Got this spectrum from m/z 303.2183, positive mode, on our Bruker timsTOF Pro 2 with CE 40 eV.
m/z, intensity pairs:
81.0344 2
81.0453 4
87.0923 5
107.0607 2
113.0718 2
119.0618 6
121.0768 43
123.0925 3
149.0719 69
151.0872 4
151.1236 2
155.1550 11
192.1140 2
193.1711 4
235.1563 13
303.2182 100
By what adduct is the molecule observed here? [M+H]+. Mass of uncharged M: 302.2107. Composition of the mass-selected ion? C17H27N4O+. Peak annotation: 235.1563 C12H19N4O+; 193.1711 C12H21N2+; 155.1550 C9H19N2+; 151.0872 C8H11N2O+; 149.0719 C8H9N2O+; 121.0768 C7H9N2+; 119.0618 C7H7N2+; 87.0923 C4H11N2+. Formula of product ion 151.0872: C8H11N2O+. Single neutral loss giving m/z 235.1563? C5H8. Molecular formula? C17H26N4O. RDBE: 7. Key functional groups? amide; tertiary amine; piperazine; imidazole. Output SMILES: C1(N2CCN(C(=O)C3CCCc4nccn43)CC2)CCCC1. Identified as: 1-cyclopentyl-4-{5H,6H,7H,8H-imidazo[1,2-a]pyridine-5-carbonyl}piperazine.
